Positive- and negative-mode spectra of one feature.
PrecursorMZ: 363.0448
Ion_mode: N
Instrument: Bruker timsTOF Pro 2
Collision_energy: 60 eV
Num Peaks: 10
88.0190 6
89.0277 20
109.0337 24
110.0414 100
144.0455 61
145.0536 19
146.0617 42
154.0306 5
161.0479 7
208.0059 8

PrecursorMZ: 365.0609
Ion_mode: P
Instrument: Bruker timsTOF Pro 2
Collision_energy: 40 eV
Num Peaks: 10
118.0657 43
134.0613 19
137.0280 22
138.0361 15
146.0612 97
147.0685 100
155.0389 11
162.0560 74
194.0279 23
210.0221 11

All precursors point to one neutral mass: 364.0521 from 363.0448 as [M-H]-; 364.0536 from 365.0609 as [M+H]+.
- Formula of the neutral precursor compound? C16H13FN2O5S
- Assign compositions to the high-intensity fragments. from the [M+H]+ precursor, 210.0221 C9H8NO3S+, 138.0361 C7H8NS+, 118.0657 C8H8N+
- Structure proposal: O=C1CCc2cc(S(=O)(=O)Nc3cc(C(=O)O)ccc3F)ccc2N1
- Can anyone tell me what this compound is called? 4-fluoro-3-(2-oxo-1,2,3,4-tetrahydroquinoline-6-sulfonamido)benzoic acid
